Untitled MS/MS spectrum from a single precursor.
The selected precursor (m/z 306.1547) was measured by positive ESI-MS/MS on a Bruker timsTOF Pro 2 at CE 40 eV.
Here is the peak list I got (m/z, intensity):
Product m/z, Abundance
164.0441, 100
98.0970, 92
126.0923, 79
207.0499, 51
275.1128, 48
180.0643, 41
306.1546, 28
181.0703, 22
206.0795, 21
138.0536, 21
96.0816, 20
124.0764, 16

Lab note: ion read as [M+H]+, so M = 306.1547 - 1.0073 = 305.1474 Da.
Within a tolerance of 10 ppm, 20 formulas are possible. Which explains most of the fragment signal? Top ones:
C13H23NO7 -0.1 ppm, 64%
C9H20ClN9O -1.7 ppm, 62%
C14H27NO2S2 -2.9 ppm, 57%
C12H18F3N5O +3.5 ppm, 100%
C14H24FNO3S +4.4 ppm, 64%
Note: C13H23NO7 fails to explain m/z 164.0441, but C12H18F3N5O accounts for it as C5H5F3N3+.
C12H18F3N5O explains the most fragment signal, so it is taken as the formula (+3.5 ppm, 5 rings plus double bonds).
Proposed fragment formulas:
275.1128 C11H14F3N4O+, loss of methylamine (CH5N)
207.0499 C6H6F3N4O+, loss of C6H13N
181.0703 C5H8F3N4+, loss of C7H11NO
180.0643 C7H9F3NO+, loss of C5H10N4
164.0441 C5H5F3N3+, loss of C7H14N2O
126.0923 C7H12NO+, loss of C5H7F3N4
98.0970 C6H12N+, loss of C6H7F3N4O
Substructures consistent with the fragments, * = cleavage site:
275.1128 *CCC(C(=O)NCC(n1cncn1)C(F)(F)F)C(*)C
207.0499 *C(=O)NCC(n1cncn1)C(F)(F)F
181.0703 *NCC(n1cncn1)C(F)(F)F
164.0441 *CC(n1cncn1)C(F)(F)F
In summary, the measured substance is CC1C(C(=O)NCC(n2cncn2)C(F)(F)F)CCN1C, of composition C12H18F3N5O.
